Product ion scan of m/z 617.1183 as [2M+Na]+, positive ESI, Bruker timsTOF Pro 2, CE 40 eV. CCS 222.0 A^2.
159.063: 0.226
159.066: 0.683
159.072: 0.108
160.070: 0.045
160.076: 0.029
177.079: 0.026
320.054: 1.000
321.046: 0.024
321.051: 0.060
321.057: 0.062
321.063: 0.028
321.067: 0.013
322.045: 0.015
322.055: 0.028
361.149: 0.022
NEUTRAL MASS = 297.0635
FORMULA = C14H13F2NO2S
RDBE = 8
